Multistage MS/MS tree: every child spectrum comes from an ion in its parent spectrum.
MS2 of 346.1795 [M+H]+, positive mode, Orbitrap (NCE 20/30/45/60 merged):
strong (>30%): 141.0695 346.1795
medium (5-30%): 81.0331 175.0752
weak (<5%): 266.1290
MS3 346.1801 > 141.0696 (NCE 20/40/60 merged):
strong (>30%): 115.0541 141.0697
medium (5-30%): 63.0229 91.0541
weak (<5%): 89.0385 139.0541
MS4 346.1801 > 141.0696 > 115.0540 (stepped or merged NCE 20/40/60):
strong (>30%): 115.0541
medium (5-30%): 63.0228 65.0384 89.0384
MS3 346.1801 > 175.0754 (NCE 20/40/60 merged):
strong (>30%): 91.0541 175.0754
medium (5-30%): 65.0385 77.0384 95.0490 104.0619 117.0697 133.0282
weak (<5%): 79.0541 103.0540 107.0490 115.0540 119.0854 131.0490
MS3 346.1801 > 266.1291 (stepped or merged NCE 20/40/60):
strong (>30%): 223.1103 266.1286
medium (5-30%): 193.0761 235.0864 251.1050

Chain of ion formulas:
C23H24NO2+ -(C12H15NO2)-> C11H9+ -(C2H2)-> C9H7+
C23H24NO2+ -(C12H13N)-> C11H11O2+
Give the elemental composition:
C23H23NO2
Structure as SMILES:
c1cccc2c(CN(C)C(=O)c3ccc4c(c3)CC(C)(C)O4)cccc12
